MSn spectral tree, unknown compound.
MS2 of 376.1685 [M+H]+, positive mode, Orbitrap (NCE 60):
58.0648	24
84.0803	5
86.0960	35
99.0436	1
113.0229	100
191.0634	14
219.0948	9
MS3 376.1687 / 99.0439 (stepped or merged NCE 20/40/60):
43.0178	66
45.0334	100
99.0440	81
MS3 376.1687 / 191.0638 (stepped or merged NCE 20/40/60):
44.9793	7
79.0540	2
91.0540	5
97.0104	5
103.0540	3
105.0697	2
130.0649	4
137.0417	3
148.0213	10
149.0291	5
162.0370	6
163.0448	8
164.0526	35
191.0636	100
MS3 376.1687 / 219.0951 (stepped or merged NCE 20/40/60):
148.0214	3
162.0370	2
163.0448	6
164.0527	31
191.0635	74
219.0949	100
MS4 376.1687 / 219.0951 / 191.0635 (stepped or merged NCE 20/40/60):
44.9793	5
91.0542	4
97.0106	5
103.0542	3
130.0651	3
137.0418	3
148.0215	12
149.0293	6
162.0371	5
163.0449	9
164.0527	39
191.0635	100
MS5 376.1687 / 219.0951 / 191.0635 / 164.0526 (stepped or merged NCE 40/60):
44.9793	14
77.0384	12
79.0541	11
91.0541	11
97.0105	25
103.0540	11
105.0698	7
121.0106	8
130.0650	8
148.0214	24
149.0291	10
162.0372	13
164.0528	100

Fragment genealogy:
C19H26N3O3S+, minus C14H19N3OS gives C5H7O2+
C19H26N3O3S+, minus C9H15NO3 gives C10H11N2S+
C19H26N3O3S+, minus C7H11NO3 gives C12H15N2S+, minus C2H4 gives C10H11N2S+, minus CHN gives C9H10NS+
Q: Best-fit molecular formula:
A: C19H25N3O3S
Q: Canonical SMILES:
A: Cc1cc(C)c2nc(N(CCCN(C)C)C(=O)C3=COCCO3)sc2c1
